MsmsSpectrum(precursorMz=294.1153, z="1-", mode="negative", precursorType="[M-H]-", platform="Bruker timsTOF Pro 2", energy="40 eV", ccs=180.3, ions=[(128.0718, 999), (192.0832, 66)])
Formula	C15H18FNO4
Smiles	COc1ccc(CC(=O)N2CCCCC2C(=O)O)cc1F
